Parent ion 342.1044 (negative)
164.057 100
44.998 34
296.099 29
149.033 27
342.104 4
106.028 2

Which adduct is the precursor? [M+HCOO]-. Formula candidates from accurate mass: C6H15F4N5O4 (+0.6 ppm), C10H19NO9 (+0.7 ppm), C12H16FN5OS (+0.8 ppm), C11H15N5O5 (-3.8 ppm); 16 CHNOPSFCl formulas within 5 ppm. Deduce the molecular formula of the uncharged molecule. C11H15N5O5. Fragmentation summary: 296.099 C11H14N5O5-. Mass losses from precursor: CH2O2 (formic acid from the adduct) to 296.099. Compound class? Nucleosides, nucleotides, and analogues / Purine nucleosides. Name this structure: Spongosine. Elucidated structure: COc1nc(N)c2ncn(C3OC(CO)C(O)C3O)c2n1. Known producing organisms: Vibrio harveyi. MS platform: Orbitrap ID-X. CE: NCE 15/20/60 merged.
